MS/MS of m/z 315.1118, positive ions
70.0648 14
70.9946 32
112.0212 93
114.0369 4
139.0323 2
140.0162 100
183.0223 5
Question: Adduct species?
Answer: [M+H]+
Question: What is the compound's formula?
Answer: C12H18N4O4S
Question: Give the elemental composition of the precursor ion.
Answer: C12H19N4O4S+
Question: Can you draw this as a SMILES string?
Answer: Cc1nc(C)c(C(=O)NC(CCCNC(N)=O)C(=O)O)s1
Question: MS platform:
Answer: Orbitrap ID-X
Question: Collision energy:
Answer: NCE 60
